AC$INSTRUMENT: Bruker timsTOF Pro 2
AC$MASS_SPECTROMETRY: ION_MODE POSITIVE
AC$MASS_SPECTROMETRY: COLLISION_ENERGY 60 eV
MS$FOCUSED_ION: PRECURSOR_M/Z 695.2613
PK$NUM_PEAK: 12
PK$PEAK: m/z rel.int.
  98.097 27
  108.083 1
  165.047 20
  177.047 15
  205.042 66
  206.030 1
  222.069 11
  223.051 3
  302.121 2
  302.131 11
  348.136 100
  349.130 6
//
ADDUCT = [2M+H]+
FORMULA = C17H18FN3O4
SMILES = O=C(Cn1cnc2ccc(F)cc2c1=O)NC1(C(=O)O)CCCCC1
